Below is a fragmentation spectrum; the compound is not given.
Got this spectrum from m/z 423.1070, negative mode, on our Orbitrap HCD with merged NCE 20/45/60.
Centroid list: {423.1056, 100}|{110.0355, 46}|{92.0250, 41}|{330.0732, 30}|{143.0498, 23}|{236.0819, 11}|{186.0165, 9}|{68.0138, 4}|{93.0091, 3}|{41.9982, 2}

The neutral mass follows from [M-H]- as 423.1070 + 1.0073 = 424.1143 Da.
A 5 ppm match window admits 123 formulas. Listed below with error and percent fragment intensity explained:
C16H17FN6O7 0.0 ppm, 100%
C12H13F5N10O2 -0.1 ppm, 100%
C13H22Cl2N8O4 +0.4 ppm, 100%
C22H15F3N4O2 -1.0 ppm, 100%
Fragment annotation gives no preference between C22H15F3N4O2 and C16H17FN6O7; C22H15F3N4O2 is the formula (-1.0 ppm, RDBE 16).
Fragment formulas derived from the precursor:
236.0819 C14H10N3O-, loss of C8H4F3NO
143.0498 C10H7O-, loss of C12H7F3N4O
110.0355 C4H4N3O-, loss of C18H10F3NO
92.0250 C4H2N3-, loss of C18H12F3NO2
Rough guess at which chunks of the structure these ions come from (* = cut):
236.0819 *c1cccc2cc(Oc3ccnc(N)n3)ccc12
143.0498 *Oc1ccc2c(*)cccc2c1
110.0355 *Oc1ccnc(N)n1
92.0250 *c1ccnc(N)n1
Solution: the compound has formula C22H15F3N4O2 and SMILES Nc1nccc(Oc2ccc3c(C(=O)Nc4cccc(C(F)(F)F)c4)cccc3c2)n1.
